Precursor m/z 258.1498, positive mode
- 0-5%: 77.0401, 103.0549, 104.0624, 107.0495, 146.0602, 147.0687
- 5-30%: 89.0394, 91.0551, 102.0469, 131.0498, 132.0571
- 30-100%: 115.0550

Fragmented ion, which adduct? [M+H-NH3]+
Formula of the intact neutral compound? C16H22N2O2
Assign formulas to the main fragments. 131.0498 C9H7O+, 115.0550 C9H7+, 102.0469 C8H6+, 91.0551 C7H7+, 89.0394 C7H5+
Any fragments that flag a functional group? 91.0551 = benzyl/tropylium, 77.0401 = phenyl
What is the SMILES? C1CC(N)(C(=O)NC2CC(C)C2)c2cccc(OC)c21
Compound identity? 1-amino-4-methoxy-N-(3-methylcyclobutyl)-2,3-dihydro-1H-indene-1-carboxamide
Instrument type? Bruker timsTOF Pro 2
Energy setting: 60 eV
Collision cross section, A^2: 163.8
